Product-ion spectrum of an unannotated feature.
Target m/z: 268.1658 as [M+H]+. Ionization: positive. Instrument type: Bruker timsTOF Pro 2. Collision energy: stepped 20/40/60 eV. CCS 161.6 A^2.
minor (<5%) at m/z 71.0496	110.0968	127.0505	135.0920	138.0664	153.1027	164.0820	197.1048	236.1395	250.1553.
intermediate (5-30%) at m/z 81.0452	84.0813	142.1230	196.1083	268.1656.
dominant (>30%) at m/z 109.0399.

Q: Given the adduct [M+H]+, what is the neutral mass? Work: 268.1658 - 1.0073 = 267.1585 Da.
The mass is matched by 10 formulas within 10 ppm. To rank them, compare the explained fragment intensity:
C13H21N3O3 +0.9 ppm, 100%
C7H22N7O2P +4.7 ppm, 15%
C8H22ClN7O +4.1 ppm, 14%
Note: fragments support C13H21N3O3 best. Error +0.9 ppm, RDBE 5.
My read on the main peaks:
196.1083 C9H14N3O2+, loss of C4H8O
142.1230 C8H16NO+, loss of C5H6N2O2
109.0399 C5H5N2O+, loss of C8H17NO2
84.0813 C5H10N+, loss of C8H12N2O3
81.0452 C4H5N2+, loss of C9H17NO3
Candidate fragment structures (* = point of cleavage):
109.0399 *C(=O)c1cn(C)cn1
81.0452 *c1cn(C)cn1
The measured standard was 6-(methoxymethyl)-2,2-dimethyl-4-(1-methyl-1H-imidazole-4-carbonyl)morpholine (C13H21N3O3), SMILES COCC1CN(C(=O)c2cn(C)cn2)CC(C)(C)O1.
